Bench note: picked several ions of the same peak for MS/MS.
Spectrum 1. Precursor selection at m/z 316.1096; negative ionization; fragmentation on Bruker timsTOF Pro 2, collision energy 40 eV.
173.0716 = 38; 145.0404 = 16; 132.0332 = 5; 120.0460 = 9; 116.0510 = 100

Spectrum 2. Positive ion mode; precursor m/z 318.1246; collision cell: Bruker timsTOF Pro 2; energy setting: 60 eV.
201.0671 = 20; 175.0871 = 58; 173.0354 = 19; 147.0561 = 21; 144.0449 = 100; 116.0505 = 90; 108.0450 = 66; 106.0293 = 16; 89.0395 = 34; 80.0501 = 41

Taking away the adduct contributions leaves 317.1169 from 316.1096 as [M-H]-; 317.1173 from 318.1246 as [M+H]+.
{"formula": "C19H15N3O2", "fragments": "from the [M-H]- precursor, 173.0716 C10H9N2O-, 145.0404 C8H5N2O-, 132.0332 C7H4N2O-, 120.0460 C7H6NO-, 116.0510 C8H6N-", "smiles": "O=C(Nc1ccc2oc(C3CC3)nc2c1)c1c[nH]c2ccccc12"}
